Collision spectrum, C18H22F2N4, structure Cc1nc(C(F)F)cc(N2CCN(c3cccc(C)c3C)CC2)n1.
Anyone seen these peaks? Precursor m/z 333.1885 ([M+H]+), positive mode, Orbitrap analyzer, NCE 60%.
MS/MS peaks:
119.041 10
125.051 37 C6H6FN2+
131.073 21
132.080 17 C9H10N+
133.088 26
134.096 15 C9H12N+
139.066 18
145.057 84 C6H7F2N2+
148.112 19 C10H14N+
159.073 26
160.112 11 C11H14N+
184.088 18
186.084 100 C8H10F2N3+
212.100 11 C10H12F2N3+
333.189 17 C18H23F2N4+
